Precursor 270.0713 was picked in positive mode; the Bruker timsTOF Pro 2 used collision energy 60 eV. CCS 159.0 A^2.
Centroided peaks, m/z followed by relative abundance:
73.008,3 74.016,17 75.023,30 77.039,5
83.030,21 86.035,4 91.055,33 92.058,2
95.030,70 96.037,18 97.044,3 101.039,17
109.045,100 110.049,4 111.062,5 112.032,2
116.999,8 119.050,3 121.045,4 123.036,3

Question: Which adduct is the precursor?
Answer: [M+H]+
Question: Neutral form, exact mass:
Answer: 269.0634
Question: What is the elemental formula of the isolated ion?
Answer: C11H13FN3O2S+
Question: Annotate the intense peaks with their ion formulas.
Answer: 109.045 C7H6F+; 101.039 C8H5+; 95.030 C6H4F+; 83.030 C5H4F+; 75.023 C6H3+
Question: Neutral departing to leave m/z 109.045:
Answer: C4H7N3O2S
Question: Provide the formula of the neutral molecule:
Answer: C11H12FN3O2S
Question: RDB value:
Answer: 7
Question: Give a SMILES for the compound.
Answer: CS(=O)c1nncn1CCOc1cccc(F)c1
